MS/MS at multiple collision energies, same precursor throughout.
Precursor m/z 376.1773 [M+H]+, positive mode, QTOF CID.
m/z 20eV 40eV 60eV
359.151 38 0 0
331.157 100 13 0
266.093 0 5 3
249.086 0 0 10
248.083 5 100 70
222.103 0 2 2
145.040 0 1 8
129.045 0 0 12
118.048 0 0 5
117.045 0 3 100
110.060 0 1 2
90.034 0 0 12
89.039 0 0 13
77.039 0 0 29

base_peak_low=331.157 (C20H19N4O+); base_peak_high=117.045 (C7H5N2+)
Which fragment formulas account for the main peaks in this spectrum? 359.151 C21H19N4O2+; 331.157 C20H19N4O+; 248.083 C15H10N3O+; 129.045 C8H5N2+; 117.045 C7H5N2+; 90.034 C6H4N+; 77.039 C6H5+
Molecular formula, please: C21H21N5O2
SMILES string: NC(=O)C1CCCCN1C(=O)c1nc(-c2ccccc2)n(-c2ccccc2)n1
